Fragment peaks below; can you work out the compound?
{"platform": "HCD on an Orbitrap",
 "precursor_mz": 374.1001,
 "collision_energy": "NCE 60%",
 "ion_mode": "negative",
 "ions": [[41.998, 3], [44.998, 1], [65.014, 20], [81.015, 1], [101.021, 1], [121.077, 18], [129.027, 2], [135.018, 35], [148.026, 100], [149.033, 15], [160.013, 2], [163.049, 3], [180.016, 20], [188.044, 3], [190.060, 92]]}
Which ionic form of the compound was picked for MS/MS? [M+Cl]-. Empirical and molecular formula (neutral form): C15H16F3N5O. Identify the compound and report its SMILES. Cc1cc(NC(=O)N2CCn3nc(C(F)(F)F)cc3C2)cc(C)n1.
